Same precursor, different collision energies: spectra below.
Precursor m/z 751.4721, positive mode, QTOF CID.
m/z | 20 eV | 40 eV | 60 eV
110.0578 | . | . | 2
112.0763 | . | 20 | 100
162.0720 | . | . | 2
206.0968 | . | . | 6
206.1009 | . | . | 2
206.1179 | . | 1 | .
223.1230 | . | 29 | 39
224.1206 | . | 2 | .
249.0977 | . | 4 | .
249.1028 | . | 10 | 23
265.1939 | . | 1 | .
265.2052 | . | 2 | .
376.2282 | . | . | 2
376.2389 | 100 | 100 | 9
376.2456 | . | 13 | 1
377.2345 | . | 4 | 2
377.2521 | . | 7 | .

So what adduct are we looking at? [2M+H]+
Which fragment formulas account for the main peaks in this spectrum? 249.1028 C13H14FN2O2+, 112.0763 C6H10NO+
So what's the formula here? C21H30FN3O2
Annotated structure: CC1CCC(CNC(=O)N2CCC(C(=O)Nc3cccc(F)c3)CC2)CC1
